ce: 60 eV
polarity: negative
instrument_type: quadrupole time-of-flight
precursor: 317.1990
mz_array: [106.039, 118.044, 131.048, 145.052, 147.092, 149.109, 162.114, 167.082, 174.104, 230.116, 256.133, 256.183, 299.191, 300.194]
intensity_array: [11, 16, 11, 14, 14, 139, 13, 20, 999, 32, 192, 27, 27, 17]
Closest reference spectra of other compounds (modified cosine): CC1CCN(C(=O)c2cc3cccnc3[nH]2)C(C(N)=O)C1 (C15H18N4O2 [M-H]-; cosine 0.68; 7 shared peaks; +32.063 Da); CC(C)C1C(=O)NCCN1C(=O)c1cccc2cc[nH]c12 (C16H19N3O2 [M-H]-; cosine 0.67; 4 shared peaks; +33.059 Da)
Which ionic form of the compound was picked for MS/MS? [M-H]-
Which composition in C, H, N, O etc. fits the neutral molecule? C17H26N4O2
Anyone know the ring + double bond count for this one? 7
Functional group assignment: amide; pyrazole
Connectivity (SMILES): n1[nH]c(C(=O)NC2(C(N)=O)CCCCC2)cc1C1CCCCC1
